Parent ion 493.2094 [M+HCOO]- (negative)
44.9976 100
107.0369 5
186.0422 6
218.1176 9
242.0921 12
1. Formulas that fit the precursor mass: C25H28N4O4 (+0.3 ppm), C17H38ClFN4O2S2 (+0.7 ppm), C23H33N2O5P (-3.4 ppm), C12H33ClN10O4S (+3.7 ppm), C15H29FN10O3S (-3.8 ppm); 84 CHNOPSFCl formulas within 5 ppm
2. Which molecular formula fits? C25H28N4O4
3. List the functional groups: amide; methoxy; benzene ring; piperidine
4. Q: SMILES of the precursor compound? COc1ccc(-n2nc(N3CCCC(C(=O)NCc4cccc(OC)c4)C3)ccc2=O)cc1
5. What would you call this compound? 1-[1-(4-METHOXYPHENYL)-6-OXO-1,6-DIHYDROPYRIDAZIN-3-YL]-N-[(3-METHOXYPHENYL)METHYL]PIPERIDINE-3-CARBOXAMIDE
6. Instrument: Orbitrap ID-X
7. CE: 60% (normalized)
